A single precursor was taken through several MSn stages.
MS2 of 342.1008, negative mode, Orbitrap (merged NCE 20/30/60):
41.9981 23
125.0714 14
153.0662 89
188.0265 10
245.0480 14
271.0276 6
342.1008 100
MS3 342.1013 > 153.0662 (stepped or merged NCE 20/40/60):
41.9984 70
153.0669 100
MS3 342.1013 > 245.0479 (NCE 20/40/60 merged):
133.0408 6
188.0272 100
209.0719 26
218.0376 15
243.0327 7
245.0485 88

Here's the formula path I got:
C18H17ClN3O2- -(C11H8ClN)-> C7H9N2O2-
C18H17ClN3O2- -(C5H7NO)-> C13H10ClN2O-
1. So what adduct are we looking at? [M-H]-
2. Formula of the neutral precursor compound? C18H18ClN3O2
3. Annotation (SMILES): c1ncc(-c2ccc(Cl)cc2)cc1C(=O)NCC(=O)NCC1CC1
